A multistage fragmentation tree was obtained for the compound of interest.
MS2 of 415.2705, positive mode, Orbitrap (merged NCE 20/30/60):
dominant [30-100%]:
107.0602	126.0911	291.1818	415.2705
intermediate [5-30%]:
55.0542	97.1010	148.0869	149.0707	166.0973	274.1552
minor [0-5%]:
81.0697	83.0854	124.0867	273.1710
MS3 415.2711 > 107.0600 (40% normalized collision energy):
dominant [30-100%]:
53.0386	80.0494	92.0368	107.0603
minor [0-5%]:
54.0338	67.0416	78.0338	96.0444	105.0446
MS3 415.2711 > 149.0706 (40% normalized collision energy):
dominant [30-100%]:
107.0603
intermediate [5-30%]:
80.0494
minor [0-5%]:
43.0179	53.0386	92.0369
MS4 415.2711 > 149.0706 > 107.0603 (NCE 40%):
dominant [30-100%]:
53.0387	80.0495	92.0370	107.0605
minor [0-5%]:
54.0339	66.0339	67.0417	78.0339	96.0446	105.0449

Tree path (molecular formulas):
C23H35N4O3+ -(C17H28N2O3)-> C6H7N2+
C23H35N4O3+ -(C15H26N2O2)-> C8H9N2O+ -(C2H2O)-> C6H7N2+
Adduct	[M+H]+
Formula	C23H34N4O3
Smiles	CC(=O)Nc1ccc(CNC(=O)C2CCC(NC(=O)CC3CCCCC3)CC2)cn1
